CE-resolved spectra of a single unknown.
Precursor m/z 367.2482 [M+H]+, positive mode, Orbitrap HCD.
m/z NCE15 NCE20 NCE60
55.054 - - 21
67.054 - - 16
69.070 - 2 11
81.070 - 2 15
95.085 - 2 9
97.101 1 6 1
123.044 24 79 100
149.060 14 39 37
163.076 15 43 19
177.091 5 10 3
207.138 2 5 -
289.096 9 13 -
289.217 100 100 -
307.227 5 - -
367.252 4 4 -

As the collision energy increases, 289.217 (C19H29O2+) gives way to 123.044 (C7H7O2+) as the dominant ion.
Question: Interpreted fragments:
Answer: 289.217 C19H29O2+, 163.076 C10H11O2+, 149.060 C9H9O2+, 123.044 C7H7O2+, 81.070 C6H9+, 69.070 C5H9+, 67.054 C5H7+, 55.054 C4H7+
Question: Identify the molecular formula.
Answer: C21H34O5
Question: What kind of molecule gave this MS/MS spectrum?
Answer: Lipids and lipid-like molecules > Fatty Acyls > Fatty alcohols
Question: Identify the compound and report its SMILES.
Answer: c1c(O)cc(CC(CCCCCCCCCC(C)O)OC(C)=O)cc1O
